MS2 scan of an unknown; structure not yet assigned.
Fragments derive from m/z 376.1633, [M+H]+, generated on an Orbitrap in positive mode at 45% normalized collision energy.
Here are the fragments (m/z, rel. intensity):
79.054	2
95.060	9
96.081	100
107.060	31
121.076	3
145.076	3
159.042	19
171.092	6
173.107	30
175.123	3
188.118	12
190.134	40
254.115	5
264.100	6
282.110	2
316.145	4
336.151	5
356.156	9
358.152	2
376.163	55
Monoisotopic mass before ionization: 375.1558
Precursor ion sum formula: C20H21F3N3O+
Main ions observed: 190.134 C11H16N3+, 107.060 C6H7N2+, 96.081 C6H10N+
m/z 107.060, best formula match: C6H7N2+
Neutral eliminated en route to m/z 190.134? C9H5F3O
Determine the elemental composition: C20H20F3N3O
Equivalents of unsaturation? 11
What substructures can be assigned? amide; aniline nitrogen; benzene ring; pyridine; pyrrolidine; trifluoromethyl
Annotation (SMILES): O=C(Cc1cccc(C(F)(F)F)c1)N1CCC2CN(c3ccccn3)CC21
Compound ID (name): 1-[5-(pyridin-2-yl)-octahydropyrrolo[3,4-b]pyrrol-1-yl]-2-[3-(trifluoromethyl)phenyl]ethan-1-one
